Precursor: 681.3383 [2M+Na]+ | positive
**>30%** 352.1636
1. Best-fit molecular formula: C18H23N3O3
2. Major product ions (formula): 352.1636 C18H23N3NaO3+
3. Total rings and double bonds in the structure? 9
4. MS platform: Bruker timsTOF Pro 2
5. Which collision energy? 40 eV
6. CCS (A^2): 261.6
